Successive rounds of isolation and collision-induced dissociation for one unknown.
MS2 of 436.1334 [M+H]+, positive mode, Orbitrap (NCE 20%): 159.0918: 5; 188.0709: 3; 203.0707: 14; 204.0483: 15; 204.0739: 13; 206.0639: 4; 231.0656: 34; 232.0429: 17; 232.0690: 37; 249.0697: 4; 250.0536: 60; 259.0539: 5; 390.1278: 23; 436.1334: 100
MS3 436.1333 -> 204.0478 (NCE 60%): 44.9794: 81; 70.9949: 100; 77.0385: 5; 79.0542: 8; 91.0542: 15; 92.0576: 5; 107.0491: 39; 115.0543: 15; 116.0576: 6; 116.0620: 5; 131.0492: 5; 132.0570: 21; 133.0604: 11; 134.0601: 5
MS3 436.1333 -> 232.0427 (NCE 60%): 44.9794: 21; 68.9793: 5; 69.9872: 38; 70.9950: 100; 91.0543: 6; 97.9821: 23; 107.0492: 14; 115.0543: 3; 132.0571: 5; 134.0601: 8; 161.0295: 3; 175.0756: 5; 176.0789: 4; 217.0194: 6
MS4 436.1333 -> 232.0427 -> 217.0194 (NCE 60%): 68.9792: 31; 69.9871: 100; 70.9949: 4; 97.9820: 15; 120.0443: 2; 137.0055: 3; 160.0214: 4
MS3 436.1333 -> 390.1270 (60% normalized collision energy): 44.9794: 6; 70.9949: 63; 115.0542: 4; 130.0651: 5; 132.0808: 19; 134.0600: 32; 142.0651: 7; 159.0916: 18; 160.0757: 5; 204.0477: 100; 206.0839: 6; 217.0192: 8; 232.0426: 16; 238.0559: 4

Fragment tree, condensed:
C23H22N3O4S+ -(C12H12N2O3)-> C11H10NOS+
C23H22N3O4S+ -(C11H12N2O2)-> C12H10NO2S+ -(CH3)-> C11H7NO2S+
C23H22N3O4S+ -(CH2O2)-> C22H20N3O2S+
formula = C23H21N3O4S
class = Organic acids and derivatives > Carboxylic acids and derivatives
smiles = c1ccc(OC)c(-c2nc(CC(=O)NC(Cc3c[nH]c4ccccc34)C(=O)O)cs2)c1
